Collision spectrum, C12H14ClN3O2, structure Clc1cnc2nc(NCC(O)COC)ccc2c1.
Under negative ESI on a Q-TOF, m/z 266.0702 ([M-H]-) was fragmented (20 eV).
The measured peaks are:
129.046|13% [C8H5N2-];156.057|3% [C9H6N3-];165.022|12% [C8H6ClN2-];178.017|7% [C8H5ClN3-];192.034|100% [C9H7ClN3-];248.060|2% [C12H11ClN3O-];266.070|50% [C12H13ClN3O2-]
Collision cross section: 160.2
